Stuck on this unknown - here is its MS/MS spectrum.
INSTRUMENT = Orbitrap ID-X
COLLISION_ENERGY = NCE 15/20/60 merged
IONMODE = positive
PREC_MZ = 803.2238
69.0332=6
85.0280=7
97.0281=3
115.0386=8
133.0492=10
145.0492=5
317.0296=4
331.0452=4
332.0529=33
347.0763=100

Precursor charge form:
[M+H]+
Neutral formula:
C34H42O22
Record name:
3-O-[b-D-Apiofuranosyl-(1-2)-[b-D-glucopyranosyl-(
In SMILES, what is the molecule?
COc1cc(-c2oc3cc(O)c(OC)c(O)c3c(=O)c2OC2OC(COC3OC(CO)C(O)C(O)C3O)C(O)C(O)C2OC2OCC(O)(CO)C2O)ccc1O
